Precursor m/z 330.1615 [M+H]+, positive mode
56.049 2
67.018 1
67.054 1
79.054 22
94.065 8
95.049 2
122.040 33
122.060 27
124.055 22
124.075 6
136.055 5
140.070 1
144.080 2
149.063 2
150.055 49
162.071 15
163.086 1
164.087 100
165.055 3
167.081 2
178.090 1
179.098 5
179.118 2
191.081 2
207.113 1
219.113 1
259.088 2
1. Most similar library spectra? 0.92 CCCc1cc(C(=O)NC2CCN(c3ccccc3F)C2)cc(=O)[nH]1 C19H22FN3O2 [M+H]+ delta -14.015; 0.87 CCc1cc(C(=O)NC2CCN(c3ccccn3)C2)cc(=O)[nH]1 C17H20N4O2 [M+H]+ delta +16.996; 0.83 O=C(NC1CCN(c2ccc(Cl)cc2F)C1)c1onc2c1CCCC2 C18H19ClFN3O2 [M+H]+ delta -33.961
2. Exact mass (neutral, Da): 329.1540
3. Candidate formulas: C9H22F2N7O2P (+0.5 ppm), C18H20FN3O2 (+0.8 ppm), C13H23F4N3S (-2.0 ppm), C15H24ClF4N (+2.7 ppm), C10H24FN5O4S (+2.8 ppm); 21 CHNOPSFCl formulas within 5 ppm
4. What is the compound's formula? C18H20FN3O2
5. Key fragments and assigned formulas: 164.087 C10H11FN+, 150.055 C8H8NO2+, 122.040 C7H5FN+
6. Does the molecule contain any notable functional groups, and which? amide, aniline nitrogen, benzene ring, pyridine, pyrrolidine, aryl fluoride
7. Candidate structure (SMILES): CCc1cc(C(=O)NC2CCN(c3ccccc3F)C2)cc(=O)[nH]1
8. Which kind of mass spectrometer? Orbitrap ID-X
9. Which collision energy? 45% (normalized)
